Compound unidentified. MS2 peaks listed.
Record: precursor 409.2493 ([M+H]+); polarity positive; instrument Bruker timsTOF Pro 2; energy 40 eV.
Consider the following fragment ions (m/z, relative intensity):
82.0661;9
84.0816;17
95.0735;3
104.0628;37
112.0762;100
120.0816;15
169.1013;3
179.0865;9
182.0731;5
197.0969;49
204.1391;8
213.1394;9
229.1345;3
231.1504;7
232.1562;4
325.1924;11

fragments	325.1924 C20H25N2O2+; 213.1394 C14H17N2+; 197.0969 C14H13O+; 179.0865 C14H11+; 120.0816 C8H10N+; 112.0762 C6H10NO+; 104.0628 C8H8+; 84.0816 C5H10N+
diagnostic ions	84.0816 = tetrahydropyridinium (piperidine type)
formula	C25H32N2O3
groups	amide, benzene ring, piperidine
smiles	CC(C)(C)C(=O)N1CCC(C(=O)NCc2ccc(COc3ccccc3)cc2)CC1
